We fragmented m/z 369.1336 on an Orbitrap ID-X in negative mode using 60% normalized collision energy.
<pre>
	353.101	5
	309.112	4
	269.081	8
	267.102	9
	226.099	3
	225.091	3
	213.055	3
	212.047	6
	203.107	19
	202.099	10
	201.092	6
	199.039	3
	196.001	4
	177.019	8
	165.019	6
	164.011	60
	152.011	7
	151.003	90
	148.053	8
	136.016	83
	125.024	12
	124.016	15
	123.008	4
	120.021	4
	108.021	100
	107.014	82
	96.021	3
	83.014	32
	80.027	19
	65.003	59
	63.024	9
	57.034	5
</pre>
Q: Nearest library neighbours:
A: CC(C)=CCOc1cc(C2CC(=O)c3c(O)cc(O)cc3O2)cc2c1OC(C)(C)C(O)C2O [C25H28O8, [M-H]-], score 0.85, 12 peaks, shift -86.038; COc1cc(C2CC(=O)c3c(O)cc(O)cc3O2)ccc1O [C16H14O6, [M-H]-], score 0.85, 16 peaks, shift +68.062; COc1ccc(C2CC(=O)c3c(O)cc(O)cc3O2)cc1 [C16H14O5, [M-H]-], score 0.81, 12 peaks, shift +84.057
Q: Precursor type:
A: [M-H]-
Q: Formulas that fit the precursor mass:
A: C20H17F3N4 (+0.9 ppm), C15H15FN10O (-1.5 ppm), C21H22O6 (-2.1 ppm), C9H20ClF5N8 (-2.9 ppm); 47 CHNOPSFCl formulas within 5 ppm
Q: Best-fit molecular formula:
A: C21H22O6
Q: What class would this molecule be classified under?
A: Flavonoids / Flavans
Q: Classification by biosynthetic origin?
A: Shikimates and Phenylpropanoids / Isoflavonoids
Q: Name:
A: 5'-Prenylhomoeriodictyol
Q: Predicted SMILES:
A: COc1cc(C2CC(=O)c3c(O)cc(O)cc3O2)cc(CC=C(C)C)c1O
Q: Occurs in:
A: Erythrina abyssinica, Erythrina mildbraedii, Erythrina berteroana
